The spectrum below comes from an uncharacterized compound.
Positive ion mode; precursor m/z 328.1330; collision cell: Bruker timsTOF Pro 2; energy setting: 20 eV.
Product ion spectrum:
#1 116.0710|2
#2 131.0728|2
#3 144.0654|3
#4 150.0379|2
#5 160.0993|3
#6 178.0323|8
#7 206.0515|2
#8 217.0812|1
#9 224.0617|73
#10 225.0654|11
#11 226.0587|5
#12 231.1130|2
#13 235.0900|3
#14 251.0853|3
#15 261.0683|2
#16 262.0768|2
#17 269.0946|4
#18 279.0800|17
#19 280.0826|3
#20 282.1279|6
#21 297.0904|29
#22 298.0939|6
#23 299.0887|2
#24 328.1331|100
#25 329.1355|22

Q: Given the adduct [M+H]+, what is the neutral mass? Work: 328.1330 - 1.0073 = 327.1257 Da.
50 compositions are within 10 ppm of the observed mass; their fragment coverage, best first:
C14H21N3O4S +1.4 ppm, 76%
C12H18FN7OS -6.2 ppm, 73%
C12H24ClFN3O2P -6.6 ppm, 73%
C12H15F2N7O2 +0.6 ppm, 72%
m/z 269.0946 fits C12H17N2O3S+ from C14H21N3O4S but has no sub-formula in C12H18FN7OS.
Formula C14H21N3O4S matches the most product ion signal (+1.4 ppm, 6 rings plus double bonds).
Top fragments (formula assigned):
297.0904 C13H17N2O4S+, loss of methylamine (CH5N)
282.1279 C13H20N3O2S+, loss of formic acid (or H2O + CO) (CH2O2)
279.0800 C13H15N2O3S+, loss of CH7NO
269.0946 C12H17N2O3S+, loss of C2H5NO
224.0617 C10H12N2O2S+, loss of C4H10NO2
178.0323 C9H8NOS+, loss of C5H14N2O3
160.0993 C10H12N2+, loss of C4H10NO4S
Likely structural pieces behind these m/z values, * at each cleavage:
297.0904 *S(=O)(=O)c1ccccc1N1CCN(C(C)C(=O)O)CC1
282.1279 *C(C)N1CCN(c2ccccc2S(=O)(=O)NC)CC1
279.0800 *C(=O)C(C)N1CCN(c2ccccc2S(*)(=O)=O)CC1
224.0617 *N1CCN(c2ccccc2S(*)(=O)=O)CC1
Answer: C14H21N3O4S, CNS(=O)(=O)c1ccccc1N1CCN(C(C)C(=O)O)CC1
